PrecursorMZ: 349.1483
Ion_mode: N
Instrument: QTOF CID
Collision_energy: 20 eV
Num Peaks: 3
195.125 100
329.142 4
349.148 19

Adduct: [M-H]-
Formulas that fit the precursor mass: C17H20F2N4O2 (+0.4 ppm), C12H23FN6O3S (+5.5 ppm), C11H25ClF2N4O4 (+6.7 ppm), C9H21F3N6O5 (+8.6 ppm); 61 CHNOPSFCl formulas within 10 ppm
Assigned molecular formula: C17H20F2N4O2
Which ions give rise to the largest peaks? 329.142 C17H18FN4O2-; 195.125 C9H15N4O-
Elucidated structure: COCc1n[nH]c(C2CCCCN2C(=O)Cc2ccc(F)cc2F)n1
Compound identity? 2-(2,4-difluorophenyl)-1-{2-[3-(methoxymethyl)-1H-1,2,4-triazol-5-yl]piperidin-1-yl}ethan-1-one
